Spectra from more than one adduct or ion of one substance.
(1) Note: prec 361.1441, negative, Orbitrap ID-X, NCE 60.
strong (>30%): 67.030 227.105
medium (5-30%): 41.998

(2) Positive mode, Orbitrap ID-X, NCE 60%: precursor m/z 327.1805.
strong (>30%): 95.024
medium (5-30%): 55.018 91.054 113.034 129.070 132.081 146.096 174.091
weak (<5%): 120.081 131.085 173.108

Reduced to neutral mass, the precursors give 326.1747 from 361.1441 as [M+Cl]-, 326.1732 from 327.1805 as [M+H]+.
Q: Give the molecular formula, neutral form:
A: C18H22N4O2
Q: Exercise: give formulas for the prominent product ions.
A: from the [M+Cl]- precursor, 67.030 C3H3N2-, 41.998 CNO-
Q: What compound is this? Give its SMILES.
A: CC(C)n1nccc1C(=O)NC1CCC(=O)NC1c1ccccc1
